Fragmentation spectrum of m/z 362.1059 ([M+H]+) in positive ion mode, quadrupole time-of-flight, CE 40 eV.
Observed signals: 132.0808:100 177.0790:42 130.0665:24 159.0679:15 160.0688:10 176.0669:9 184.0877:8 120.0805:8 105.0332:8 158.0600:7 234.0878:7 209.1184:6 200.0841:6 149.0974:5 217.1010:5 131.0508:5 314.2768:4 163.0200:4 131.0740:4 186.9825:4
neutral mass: 361.0984
formula: C18H19NO5S
name: rac-(1R,2R)-2-{4-[4-(methoxymethyl)benzenesulfonamido]phenyl}cyclopropane-1-carboxylic acid
smiles: COCc1ccc(S(=O)(=O)Nc2ccc(C3CC3C(=O)O)cc2)cc1
